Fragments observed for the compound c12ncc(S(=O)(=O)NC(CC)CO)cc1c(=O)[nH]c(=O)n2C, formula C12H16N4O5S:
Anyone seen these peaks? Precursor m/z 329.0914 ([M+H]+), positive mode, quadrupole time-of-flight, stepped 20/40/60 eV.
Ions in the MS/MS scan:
88.076: 233 [C4H10NO+]
135.055: 231
176.046: 166 [C8H6N3O2+]
187.018: 281
214.028: 723 [C7H8N3O3S+]
240.008: 237 [C8H6N3O4S+]
257.034: 447 [C8H9N4O4S+]
329.092: 999 [C12H17N4O5S+]
